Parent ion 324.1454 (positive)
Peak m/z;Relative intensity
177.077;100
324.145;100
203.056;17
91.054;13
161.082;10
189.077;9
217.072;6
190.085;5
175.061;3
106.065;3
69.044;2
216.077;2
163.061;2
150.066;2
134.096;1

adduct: [M+H]+
neutral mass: 323.1382
formula: C17H17N5O2
fragments: 203.056 C9H7N4O2+, 177.077 C8H9N4O+, 91.054 C7H7+
groups: amide, benzene ring, imidazole, pyrimidine
smiles: O=C(Cn1cnc2nc3n(c2c1=O)CCC3)NCc1ccccc1
instrument: Orbitrap ID-X
collision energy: NCE 20/60 merged
